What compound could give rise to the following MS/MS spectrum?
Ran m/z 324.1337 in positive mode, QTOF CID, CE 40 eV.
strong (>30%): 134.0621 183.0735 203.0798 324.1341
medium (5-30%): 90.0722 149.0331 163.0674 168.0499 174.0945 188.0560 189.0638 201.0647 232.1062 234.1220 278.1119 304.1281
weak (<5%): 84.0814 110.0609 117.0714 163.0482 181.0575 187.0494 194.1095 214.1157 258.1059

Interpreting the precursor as [M+H]+ gives M = 324.1337 - 1.0073, i.e. 323.1264 Da.
Against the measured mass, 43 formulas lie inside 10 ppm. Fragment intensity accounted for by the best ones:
C14H21F3NO2P +0.7 ppm, 100%
C13H17F4N3O2 +2.3 ppm, 99%
C11H14FN9O2 +3.0 ppm, 99%
C13H17F4N3O2 and C14H21F3NO2P tie on the fragments. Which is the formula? C13H17F4N3O2 (+2.3 ppm, RDBE 5).
Subformula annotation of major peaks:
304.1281 C13H17F3N3O2+, loss of hydrogen fluoride (FH)
189.0638 C8H8F3N2+, loss of C5H10FNO2
174.0945 C8H13FNO2+, loss of C5H5F3N2
168.0499 C8H6F2N2+, loss of C5H12F2NO2
134.0621 C5H9FNO2+, loss of C8H9F3N2
Substructure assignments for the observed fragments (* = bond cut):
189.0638 *C1CCc2nc(C(F)(F)F)cn2C1
134.0621 *CN(C)C(=O)OCCF
Our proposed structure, CN(CC1CCc2nc(C(F)(F)F)cn2C1)C(=O)OCCF, matches the formula C13H17F4N3O2.
